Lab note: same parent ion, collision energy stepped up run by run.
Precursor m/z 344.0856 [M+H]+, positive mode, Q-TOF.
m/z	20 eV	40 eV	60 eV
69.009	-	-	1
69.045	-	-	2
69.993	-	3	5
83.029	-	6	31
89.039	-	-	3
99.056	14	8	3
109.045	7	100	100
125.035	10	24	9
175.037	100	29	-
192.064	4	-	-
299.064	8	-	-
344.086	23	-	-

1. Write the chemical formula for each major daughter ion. 175.037 C8H6F3O+; 125.035 C5H5N2O2+; 99.056 C4H7N2O+
2. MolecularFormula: C14H12F3N3O4
3. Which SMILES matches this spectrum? Cc1cc(NC(=O)C(=O)NCc2ccccc2OC(F)(F)F)no1
